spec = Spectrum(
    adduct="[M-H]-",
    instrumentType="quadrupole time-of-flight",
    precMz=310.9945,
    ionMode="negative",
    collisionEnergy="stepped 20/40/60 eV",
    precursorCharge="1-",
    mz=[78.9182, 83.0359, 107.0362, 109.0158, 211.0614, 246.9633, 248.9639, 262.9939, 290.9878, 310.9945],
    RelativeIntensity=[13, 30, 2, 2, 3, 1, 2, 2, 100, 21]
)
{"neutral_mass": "312.0022", "diagnostic_ions": "78.9182 = bromide", "formula": "C11H10BrFN4O", "rdbe": "8", "groups": "amide, benzene ring, aryl fluoride, aryl bromide", "smiles": "C(CC(=O)Nc1nnc[nH]1)c1ccc(Br)cc1F"}
